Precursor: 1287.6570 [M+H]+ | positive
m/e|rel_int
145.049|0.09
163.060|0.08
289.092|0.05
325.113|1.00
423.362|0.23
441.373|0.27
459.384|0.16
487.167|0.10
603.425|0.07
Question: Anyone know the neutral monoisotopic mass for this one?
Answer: 1286.6507
Question: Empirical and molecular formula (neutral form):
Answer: C60H102O29
Question: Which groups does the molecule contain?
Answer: alcohol, glycoside, steroid-type tetracycle
Question: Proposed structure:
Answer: CC(CCC(OC1OC(COC2OC(CO)C(O)C(O)C2O)C(O)C(O)C1OC1OC(CO)C(O)C(O)C1O)C(C)(C)O)C1CCC2(C)C3CC=C4C(CCC(OC5OC(CO)C(OC6OC(CO)C(O)C(O)C6O)C(O)C5O)C4(C)C)C3(C)C(O)CC12C
Question: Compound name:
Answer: Isomogroside V
Question: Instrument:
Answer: Orbitrap ID-X
Question: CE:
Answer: NCE 15%
